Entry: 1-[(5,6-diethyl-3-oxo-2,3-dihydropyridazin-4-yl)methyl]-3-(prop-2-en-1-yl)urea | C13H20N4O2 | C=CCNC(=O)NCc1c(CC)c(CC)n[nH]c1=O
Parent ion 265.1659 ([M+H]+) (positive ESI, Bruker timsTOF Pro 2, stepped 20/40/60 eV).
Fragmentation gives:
tall (>30%): [165.103 [C9H13N2O+]	182.129 [C9H16N3O+]	208.109 [C10H14N3O2+]]
medium (5-30%): [109.076 [C6H9N2+]	137.108 [C8H13N2+]]
short (<5%): [82.066	92.050	94.066	95.050	149.071 [C8H9N2O+]]
